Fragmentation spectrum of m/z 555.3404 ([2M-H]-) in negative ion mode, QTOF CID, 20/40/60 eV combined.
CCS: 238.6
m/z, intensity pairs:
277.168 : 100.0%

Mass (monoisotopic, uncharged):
278.1743
Elemental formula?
C14H22N4O2
2D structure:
Cc1c[nH]nc1C(=O)NC1CCC(=O)NC1C(C)(C)C
